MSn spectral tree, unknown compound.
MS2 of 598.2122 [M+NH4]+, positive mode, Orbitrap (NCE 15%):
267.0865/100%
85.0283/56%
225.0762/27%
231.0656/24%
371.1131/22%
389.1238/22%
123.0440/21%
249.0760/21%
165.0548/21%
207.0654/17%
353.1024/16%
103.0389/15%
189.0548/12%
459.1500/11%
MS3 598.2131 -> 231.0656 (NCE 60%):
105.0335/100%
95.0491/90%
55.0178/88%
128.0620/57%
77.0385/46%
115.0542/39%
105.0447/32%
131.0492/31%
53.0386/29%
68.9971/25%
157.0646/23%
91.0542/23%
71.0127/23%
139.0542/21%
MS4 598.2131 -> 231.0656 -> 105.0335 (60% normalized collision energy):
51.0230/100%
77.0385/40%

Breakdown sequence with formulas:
C27H36NO14+ -(C14H25NO10)-> C13H11O4+ -(C6H6O3)-> C7H5O+
Formula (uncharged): C27H32O14. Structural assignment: C1(O)C(O)C(COC(=O)c2ccccc2)OC(Oc2ccc(O)cc2COC(=O)C2(O)C(O)CCC(O)C2O)C1O.
